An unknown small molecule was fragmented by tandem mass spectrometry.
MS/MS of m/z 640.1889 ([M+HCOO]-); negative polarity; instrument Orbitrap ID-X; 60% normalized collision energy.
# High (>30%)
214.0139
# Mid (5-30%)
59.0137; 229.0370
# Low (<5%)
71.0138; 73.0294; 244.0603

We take [M+HCOO]-, so the intact neutral weighs 640.1889 - 44.9982 = 595.1907 Da.
Candidates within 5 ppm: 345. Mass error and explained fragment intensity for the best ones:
C37H26FN3O4 -0.1 ppm, 100%
C20H33N7O12S -0.2 ppm, 100%
C23H30ClN9O8 +0.2 ppm, 100%
C27H33NO14 +1.0 ppm, 100%
Fragment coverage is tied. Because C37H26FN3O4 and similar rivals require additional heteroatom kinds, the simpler C27H33NO14 is chosen (+1.0 ppm; RDBE 12).
Interpreting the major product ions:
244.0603 C13H10NO4-, loss of C15H24O12
59.0137 C2H3O2-, loss of C26H31NO14; acetate or sugar cross-ring ion
Fragments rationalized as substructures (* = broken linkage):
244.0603 *Oc1ccc2c(OC)c3ccoc3nc2c1OC
59.0137 *OC(C)=O
Likely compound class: Carbohydrates and carbohydrate conjugates
Which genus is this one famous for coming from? Haplophyllum
Here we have Haplosidine, C27H33NO14, whose SMILES is COc1c2ccoc2nc2c(OC)c(OC3OC(C)C(O)C(OC4OC(CO)C(O)C(O)C4O)C3OC(C)=O)ccc12.
